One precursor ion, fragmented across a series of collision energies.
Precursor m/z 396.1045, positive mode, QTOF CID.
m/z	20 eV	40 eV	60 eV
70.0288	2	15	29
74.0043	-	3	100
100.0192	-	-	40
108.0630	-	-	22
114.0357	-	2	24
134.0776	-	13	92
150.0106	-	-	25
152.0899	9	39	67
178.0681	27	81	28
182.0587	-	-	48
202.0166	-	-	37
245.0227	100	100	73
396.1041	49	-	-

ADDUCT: [M+H]+
FRAGMENTS: 245.0227 C11H6ClN4O+; 202.0166 C10H5ClN3+; 178.0681 C7H10F2NO2+; 152.0899 C6H12F2NO+; 134.0776 C6H10F2N+; 108.0630 C4H8F2N+; 100.0192 C4H3FNO+; 70.0288 C3H4NO+
FORMULA: C17H16ClF2N5O2
SMILES: CC1(C(F)F)CN(C(=O)Nc2ccn(-c3ccc(Cl)cc3C#N)n2)CCO1
NAME: N-[1-(4-chloro-2-cyanophenyl)-1H-pyrazol-3-yl]-2-(difluoromethyl)-2-methylmorpholine-4-carboxamide
